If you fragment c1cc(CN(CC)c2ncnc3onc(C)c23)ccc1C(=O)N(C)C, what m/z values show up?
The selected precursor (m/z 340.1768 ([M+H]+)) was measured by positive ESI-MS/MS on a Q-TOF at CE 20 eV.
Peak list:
large, > 30 % at m/z 340.177 [C18H22N5O2+]	162.092 [C10H12NO+]	295.120 [C16H15N4O2+].
medium, 5–30 % at m/z 134.097 [C9H12N+].
small, ≤ 5 % at m/z 105.071.
